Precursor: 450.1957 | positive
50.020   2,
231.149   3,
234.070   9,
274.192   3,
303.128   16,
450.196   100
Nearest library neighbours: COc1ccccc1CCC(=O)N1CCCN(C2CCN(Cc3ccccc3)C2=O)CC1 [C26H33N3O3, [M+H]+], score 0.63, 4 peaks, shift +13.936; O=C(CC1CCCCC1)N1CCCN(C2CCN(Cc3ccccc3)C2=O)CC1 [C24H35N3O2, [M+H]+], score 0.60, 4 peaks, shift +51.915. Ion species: [M+H]+. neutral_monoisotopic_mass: 449.1885. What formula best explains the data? C24H27N5O2S. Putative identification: 1-BENZYL-3-{4-[3-(THIOPHEN-2-YL)-1H-PYRAZOLE-5-CARBONYL]-1,4-DIAZEPAN-1-YL}PYRROLIDIN-2-ONE. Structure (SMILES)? c1ccsc1-c1cc(C(=O)N2CCCN(C3CCN(Cc4ccccc4)C3=O)CC2)n[nH]1. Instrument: Orbitrap ID-X. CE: 20% (normalized).
